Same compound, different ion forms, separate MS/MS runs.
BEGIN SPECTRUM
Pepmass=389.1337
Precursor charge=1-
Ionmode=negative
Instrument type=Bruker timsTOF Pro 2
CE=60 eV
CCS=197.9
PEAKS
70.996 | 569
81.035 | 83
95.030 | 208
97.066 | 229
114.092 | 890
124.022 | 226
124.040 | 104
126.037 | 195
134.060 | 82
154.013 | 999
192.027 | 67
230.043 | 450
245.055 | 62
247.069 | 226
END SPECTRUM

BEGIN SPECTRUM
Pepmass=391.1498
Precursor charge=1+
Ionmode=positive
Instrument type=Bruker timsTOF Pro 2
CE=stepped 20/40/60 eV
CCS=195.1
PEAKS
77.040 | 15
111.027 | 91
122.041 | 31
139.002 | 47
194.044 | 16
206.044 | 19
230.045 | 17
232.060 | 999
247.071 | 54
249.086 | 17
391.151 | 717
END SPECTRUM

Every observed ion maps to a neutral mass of 390.1410 from 389.1337 as [M-H]-; 390.1425 from 391.1498 as [M+H]+.
Question: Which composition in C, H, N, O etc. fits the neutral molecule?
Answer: C20H23FN2O3S
Question: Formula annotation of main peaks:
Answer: from the [M+H]+ precursor, 247.071 C13H12FN2S+; 232.060 C13H11FNS+
Question: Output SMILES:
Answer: CC(C)(CC(=O)O)CC(=O)NC1CCCc2nc(-c3ccc(F)cc3)sc21
